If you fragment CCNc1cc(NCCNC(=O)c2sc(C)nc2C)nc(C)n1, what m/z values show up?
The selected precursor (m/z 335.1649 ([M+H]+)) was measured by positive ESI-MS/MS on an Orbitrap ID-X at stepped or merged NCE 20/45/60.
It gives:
+++ (over 30%): 140.0163 / 153.1133 / 183.0586 / 335.1655 | ++ (5 to 30%): 59.0602 / 70.9947 / 110.0710 / 112.0213 / 145.0759 / 179.1291 / 317.1546
